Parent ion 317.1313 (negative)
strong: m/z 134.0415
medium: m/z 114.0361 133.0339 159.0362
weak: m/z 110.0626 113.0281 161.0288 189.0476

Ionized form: [M-H]-
Monoisotopic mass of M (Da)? 318.1380
Candidate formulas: C17H19FN2O3 (+1.9 ppm), C9H24ClFN6OS (-6.0 ppm), C12H22N4O4S (+7.5 ppm); 45 CHNOPSFCl formulas within 10 ppm
What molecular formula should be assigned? C17H19FN2O3
Parent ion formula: C17H18FN2O3-
What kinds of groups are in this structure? ester; amide; benzene ring; indole; pyrrolidine; aryl fluoride
Which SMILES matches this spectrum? CCOC(=O)CC1CCCN1C(=O)c1c[nH]c2cc(F)ccc12
MS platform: Bruker timsTOF Pro 2
Collision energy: 60 eV
CCS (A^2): 175.9
